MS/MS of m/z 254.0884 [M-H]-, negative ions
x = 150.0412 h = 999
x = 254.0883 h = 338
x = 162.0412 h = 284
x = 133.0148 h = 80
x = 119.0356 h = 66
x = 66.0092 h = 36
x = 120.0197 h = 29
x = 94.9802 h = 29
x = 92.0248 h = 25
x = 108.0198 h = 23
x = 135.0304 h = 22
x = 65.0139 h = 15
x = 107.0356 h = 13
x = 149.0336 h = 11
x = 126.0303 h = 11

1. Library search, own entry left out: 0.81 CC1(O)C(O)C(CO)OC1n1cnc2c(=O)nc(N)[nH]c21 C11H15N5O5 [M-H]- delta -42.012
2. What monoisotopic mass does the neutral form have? 255.0968
3. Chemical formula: C9H13N5O4
4. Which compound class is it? Purines and purine derivatives
5. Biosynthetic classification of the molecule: Alkaloids > Pseudoalkaloids
6. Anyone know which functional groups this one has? alcohol, imidazole, pyrimidine
7. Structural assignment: c12[nH]c(N)nc(=O)c1ncn2COC(CO)CO
8. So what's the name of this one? Ganciclovir
9. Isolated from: Homo sapiens, Acremonium persicinum
10. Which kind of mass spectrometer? Orbitrap ID-X
11. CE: NCE 30%
